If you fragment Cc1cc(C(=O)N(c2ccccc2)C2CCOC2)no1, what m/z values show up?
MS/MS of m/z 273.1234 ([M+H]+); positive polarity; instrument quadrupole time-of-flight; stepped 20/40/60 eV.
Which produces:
High, >30%: m/z 110.0245 [C5H4NO2+], 203.0824 [C11H11N2O2+], 273.1243 [C15H17N2O3+]
Mid, 5-30%: m/z 71.0501 [C4H7O+], 77.0396 [C6H5+], 118.0659 [C8H8N+], 120.0453 [C7H6NO+], 146.0973 [C10H12N+]
